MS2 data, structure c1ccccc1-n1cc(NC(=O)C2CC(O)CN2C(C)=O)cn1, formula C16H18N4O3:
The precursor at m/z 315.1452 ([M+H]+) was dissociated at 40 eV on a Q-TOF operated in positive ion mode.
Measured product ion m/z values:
> mz:86.0602 | h:100 | ann:C4H8NO+
> mz:128.0715 | h:11 | ann:C6H10NO2+
> mz:160.0873 | h:6 | ann:C9H10N3+
> mz:68.0498 | h:3 | ann:C4H6N+
